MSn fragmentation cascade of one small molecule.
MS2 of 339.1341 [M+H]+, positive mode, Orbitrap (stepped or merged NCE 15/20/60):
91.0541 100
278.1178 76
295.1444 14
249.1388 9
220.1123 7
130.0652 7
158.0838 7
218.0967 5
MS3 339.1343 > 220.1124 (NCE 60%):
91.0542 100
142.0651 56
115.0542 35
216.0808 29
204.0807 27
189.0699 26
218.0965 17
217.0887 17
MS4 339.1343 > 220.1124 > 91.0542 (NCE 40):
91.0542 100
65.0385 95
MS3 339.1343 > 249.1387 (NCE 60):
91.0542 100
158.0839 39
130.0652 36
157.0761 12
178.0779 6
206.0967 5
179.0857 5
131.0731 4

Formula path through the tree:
C19H19N2O4+ -(C2H2O4)-> C17H17N2+
Provide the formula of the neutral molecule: C19H18N2O4
Proposed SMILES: O=C(NC(Cc1c[nH]c2ccccc12)C(=O)O)OCc1ccccc1
